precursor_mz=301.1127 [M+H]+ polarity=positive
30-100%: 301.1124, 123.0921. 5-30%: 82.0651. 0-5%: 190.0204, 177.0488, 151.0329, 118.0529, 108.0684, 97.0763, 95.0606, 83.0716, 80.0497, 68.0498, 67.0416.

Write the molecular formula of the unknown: C15H16N4OS
What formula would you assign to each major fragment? 151.0329 C7H7N2S+, 123.0921 C7H11N2+, 97.0763 C5H9N2+
Deduced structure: Cc1n[nH]c(C)c1C(C)C(=O)Nc1ccc2sncc2c1
Which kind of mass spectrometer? Bruker timsTOF Pro 2
Energy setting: 20/40/60 eV combined
CCS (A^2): 181.3
